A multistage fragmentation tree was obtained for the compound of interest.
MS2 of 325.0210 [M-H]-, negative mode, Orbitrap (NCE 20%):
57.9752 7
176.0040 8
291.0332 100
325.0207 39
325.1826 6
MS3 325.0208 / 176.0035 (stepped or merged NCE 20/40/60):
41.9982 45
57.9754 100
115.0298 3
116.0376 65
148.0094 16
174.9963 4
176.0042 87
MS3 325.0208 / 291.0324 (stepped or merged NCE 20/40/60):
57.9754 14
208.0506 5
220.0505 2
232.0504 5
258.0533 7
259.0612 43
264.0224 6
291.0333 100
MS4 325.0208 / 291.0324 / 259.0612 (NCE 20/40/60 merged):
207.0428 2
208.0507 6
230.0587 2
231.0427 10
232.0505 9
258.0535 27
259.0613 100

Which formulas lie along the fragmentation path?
C15H9N4OS2-, minus H2S gives C15H7N4OS-, minus S gives C15H7N4O-
Suggest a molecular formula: C15H10N4OS2. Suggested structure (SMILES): O=c1nc(SCc2cccc3nsnc23)[nH]c2ccccc12.
